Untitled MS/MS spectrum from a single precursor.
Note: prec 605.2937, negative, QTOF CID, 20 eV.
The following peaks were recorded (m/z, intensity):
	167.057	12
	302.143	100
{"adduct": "[2M-H]-", "formula": "C12H19F2N5O2", "name": "4,4-difluoro-N-{[5-(methoxymethyl)-4H-1,2,4-triazol-3-yl]methyl}-2-methylpiperidine-1-carboxamide", "smiles": "COCc1nnc(CNC(=O)N2CCC(F)(F)CC2C)[nH]1"}
